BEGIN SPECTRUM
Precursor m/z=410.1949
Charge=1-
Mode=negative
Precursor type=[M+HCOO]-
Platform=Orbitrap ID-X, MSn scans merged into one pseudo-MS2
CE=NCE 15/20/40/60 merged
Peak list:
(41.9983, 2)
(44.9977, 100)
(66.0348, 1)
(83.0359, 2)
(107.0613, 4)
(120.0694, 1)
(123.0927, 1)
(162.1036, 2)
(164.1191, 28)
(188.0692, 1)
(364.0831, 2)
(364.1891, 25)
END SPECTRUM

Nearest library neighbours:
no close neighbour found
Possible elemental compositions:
C13H28ClF4N5 (-0.7 ppm), C19H23N7O (+0.8 ppm), C17H33FNO2PS (+3.6 ppm), C11H27F4N7S (-4.9 ppm); 22 CHNOPSFCl formulas within 5 ppm
Give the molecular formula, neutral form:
C19H23N7O
Which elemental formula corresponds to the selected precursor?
C20H24N7O3-
Hydrogen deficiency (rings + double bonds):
12
Functional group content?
urea, benzene ring, piperidine, pyrazole
2D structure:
Cc1[nH]ncc1C1CCN(C(=O)Nc2cccc(-c3ncn(C)n3)c2)CC1
